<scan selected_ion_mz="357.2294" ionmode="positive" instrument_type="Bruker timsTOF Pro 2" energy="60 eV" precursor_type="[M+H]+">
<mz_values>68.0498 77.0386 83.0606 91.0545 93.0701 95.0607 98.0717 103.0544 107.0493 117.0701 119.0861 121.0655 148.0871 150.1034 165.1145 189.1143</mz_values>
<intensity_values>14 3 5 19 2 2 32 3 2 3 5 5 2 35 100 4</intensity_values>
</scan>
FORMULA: C20H28N4O2
SMILES: CCc1nc2n(n1)CCCC2NC(=O)C(C)Oc1cccc(C(C)C)c1
